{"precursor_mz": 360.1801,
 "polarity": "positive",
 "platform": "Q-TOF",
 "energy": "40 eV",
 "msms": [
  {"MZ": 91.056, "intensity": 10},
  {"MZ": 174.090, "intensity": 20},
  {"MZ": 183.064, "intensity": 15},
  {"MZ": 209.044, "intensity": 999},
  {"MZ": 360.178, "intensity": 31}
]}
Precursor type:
[M+Na]+
MolecularFormula:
C19H23N5O
Annotate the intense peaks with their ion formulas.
209.044 C9H6N4NaO+
Tentative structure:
O=C(Nc1cccnc1-n1cccn1)NC12CC3CC(CC(C3)C1)C2
